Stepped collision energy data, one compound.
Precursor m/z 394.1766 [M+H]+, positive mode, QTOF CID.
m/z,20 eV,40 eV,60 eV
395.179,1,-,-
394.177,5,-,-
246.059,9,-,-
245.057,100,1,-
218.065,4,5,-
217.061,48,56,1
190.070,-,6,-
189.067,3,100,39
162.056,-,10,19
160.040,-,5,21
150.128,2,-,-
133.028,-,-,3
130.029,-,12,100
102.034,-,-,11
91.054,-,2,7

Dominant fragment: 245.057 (C12H9N2O4+) at low energy, 130.029 (C8H4NO+) at high energy.
fragments: 245.057 C12H9N2O4+, 217.061 C11H9N2O3+, 189.067 C10H9N2O2+, 130.029 C8H4NO+
formula: C22H23N3O4
smiles: COC(=O)c1nn(CC(=O)NC(C)CCc2ccccc2)c(=O)c2ccccc12
name: methyl 4-oxo-3-{[(4-phenylbutan-2-yl)carbamoyl]methyl}-3,4-dihydrophthalazine-1-carboxylate
